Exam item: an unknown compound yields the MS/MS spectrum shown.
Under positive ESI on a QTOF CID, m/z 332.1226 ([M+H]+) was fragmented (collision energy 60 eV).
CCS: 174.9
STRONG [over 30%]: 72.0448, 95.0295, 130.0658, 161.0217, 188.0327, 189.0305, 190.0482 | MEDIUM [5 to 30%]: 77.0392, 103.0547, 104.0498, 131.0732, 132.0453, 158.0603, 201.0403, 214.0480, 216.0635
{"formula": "C14H16F3N3O3", "smiles": "CN(C)C(=O)NC1CCN(c2cccc(OC(F)(F)F)c2)C1=O"}
